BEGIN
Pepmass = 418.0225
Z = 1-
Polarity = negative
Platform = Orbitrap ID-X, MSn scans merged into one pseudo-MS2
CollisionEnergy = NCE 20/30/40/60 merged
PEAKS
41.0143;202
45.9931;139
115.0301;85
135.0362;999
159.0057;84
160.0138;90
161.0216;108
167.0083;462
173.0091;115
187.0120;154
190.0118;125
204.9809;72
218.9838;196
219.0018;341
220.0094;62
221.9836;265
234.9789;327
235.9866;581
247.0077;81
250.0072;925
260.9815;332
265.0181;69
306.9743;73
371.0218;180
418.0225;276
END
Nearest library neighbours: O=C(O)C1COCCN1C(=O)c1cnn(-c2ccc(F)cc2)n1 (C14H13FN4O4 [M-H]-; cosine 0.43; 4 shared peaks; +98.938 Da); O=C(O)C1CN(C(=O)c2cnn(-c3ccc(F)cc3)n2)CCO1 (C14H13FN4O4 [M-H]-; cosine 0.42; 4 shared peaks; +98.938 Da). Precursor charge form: [M-H]-. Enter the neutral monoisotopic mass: 419.0311. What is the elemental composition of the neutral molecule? C14H9F4N5O4S. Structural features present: aniline nitrogen; nitro; benzene ring; trifluoromethyl; aryl fluoride. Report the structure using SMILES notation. c1(C(F)(F)F)cc([N+](=O)[O-])c(NNC(=S)Nc2ccc(F)cc2)c([N+](=O)[O-])c1.
